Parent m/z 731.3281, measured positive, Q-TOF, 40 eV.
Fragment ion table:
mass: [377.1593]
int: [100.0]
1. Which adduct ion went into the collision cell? [2M+Na]+
2. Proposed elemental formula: C19H22N4O3
